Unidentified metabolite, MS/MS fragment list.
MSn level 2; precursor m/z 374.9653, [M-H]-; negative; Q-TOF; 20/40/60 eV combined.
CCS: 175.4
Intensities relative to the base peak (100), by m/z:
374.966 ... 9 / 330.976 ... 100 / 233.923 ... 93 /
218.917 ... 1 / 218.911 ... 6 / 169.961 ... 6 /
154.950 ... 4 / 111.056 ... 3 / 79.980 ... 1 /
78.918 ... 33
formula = C12H13BrN2O5S
smiles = CN1CC(NS(=O)(=O)c2ccc(C(=O)O)cc2Br)CC1=O
name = 3-bromo-4-[(1-methyl-5-oxopyrrolidin-3-yl)sulfamoyl]benzoic acid
